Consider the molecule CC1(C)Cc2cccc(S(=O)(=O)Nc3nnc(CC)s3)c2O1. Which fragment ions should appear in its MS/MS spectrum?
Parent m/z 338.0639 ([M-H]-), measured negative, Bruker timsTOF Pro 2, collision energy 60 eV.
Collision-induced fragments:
m_z <- c(77.9653, 89.0397, 91.0186, 103.9683, 132.0332, 146.0741, 147.0811, 162.0686, 163.0776, 187.0869, 235.0181, 251.0495)
RelativeIntensity <- c(24, 85, 44, 268, 50, 31, 303, 109, 29, 27, 132, 999)
ann <- c("NO2S-", "C7H5-", "C6H3O-", NA, NA, NA, "C10H11O-", NA, NA, NA, NA, NA)
